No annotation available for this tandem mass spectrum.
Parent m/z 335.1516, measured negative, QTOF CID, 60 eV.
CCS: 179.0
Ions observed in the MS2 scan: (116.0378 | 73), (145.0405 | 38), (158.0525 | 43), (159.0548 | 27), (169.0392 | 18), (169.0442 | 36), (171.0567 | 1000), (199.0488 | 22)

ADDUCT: [M-H]-
FORMULA: C19H20N4O2
NAME: N-methyl-3-(4-oxo-3,4-dihydroquinazolin-2-yl)-N-[1-(pyridin-2-yl)ethyl]propanamide
SMILES: CC(c1ccccn1)N(C)C(=O)CCc1nc2ccccc2c(=O)[nH]1
